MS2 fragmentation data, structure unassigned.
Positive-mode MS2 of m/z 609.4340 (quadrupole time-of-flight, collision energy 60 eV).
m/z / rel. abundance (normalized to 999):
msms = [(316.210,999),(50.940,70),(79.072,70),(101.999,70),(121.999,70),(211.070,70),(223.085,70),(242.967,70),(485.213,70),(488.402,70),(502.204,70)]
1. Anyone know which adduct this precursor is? [2M+Na]+
2. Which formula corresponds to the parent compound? C15H27N5O
3. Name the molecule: 2-(diethylamino)-N-[1-(1-methyl-1H-pyrazol-4-yl)piperidin-3-yl]acetamide
4. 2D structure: CCN(CC)CC(=O)NC1CCCN(c2cnn(C)c2)C1
